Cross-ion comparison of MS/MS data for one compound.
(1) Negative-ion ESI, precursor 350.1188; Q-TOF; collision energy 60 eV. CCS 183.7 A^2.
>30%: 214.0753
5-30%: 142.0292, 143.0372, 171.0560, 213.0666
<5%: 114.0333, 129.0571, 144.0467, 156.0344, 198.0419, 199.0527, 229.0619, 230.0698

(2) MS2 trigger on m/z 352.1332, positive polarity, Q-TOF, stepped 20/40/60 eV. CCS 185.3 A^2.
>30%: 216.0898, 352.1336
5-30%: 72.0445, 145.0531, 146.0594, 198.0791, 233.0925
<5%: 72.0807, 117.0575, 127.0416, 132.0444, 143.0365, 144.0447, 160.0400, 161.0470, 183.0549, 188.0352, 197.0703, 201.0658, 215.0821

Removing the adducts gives 351.1261 from 350.1188 as [M-H]-, 351.1259 from 352.1332 as [M+H]+.
{"formula": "C16H21N3O4S", "fragments": "from the [M-H]- precursor, 214.0753 C12H10N2O2-, 213.0666 C12H9N2O2-, 171.0560 C10H7N2O-", "smiles": "CCN(CC)S(=O)(=O)c1ccc2nc(O)cc(C(=O)N(C)C)c2c1"}
